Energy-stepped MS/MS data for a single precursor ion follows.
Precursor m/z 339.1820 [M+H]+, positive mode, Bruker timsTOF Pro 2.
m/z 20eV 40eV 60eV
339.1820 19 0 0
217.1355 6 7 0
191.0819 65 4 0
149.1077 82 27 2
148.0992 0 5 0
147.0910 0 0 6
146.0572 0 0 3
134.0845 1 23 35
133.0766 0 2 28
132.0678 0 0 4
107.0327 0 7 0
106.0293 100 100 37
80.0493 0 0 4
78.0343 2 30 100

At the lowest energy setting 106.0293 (C6H4NO+) is the base peak; at the highest, 78.0343 (C5H4N+) is.
Q: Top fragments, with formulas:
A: 191.0819 C10H11N2O2+, 149.1077 C9H13N2+, 134.0845 C8H10N2+, 133.0766 C8H9N2+, 106.0293 C6H4NO+, 78.0343 C5H4N+
Q: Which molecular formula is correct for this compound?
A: C19H22N4O2
Q: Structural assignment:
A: CN1CCN(C(=O)CCCNC(=O)c2cccnc2)c2ccccc21
Q: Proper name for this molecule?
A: N-[4-(4-methyl-1,2,3,4-tetrahydroquinoxalin-1-yl)-4-oxobutyl]pyridine-3-carboxamide
